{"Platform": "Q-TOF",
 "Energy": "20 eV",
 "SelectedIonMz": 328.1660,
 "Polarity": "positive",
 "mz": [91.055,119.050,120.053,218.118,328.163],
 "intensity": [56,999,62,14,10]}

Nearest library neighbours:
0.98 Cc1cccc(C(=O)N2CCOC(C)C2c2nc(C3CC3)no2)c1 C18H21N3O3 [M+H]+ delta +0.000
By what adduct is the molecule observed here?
[M+H]+
Neutral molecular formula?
C18H21N3O3
Enter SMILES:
Cc1ccccc1C(=O)N1CCOC(C)C1c1nc(C2CC2)no1
